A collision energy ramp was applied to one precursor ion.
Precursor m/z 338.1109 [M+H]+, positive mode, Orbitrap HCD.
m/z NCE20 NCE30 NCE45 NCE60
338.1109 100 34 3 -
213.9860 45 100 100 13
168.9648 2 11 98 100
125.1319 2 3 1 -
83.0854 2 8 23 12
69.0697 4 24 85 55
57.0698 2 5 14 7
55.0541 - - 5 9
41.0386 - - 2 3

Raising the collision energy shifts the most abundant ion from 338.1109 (C17H25BrNO+) to 168.9648 (C7H6Br+).
1. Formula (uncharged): C17H24BrNO
2. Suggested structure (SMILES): CC1CC(NC(=O)Cc2ccc(Br)cc2)CC(C)(C)C1
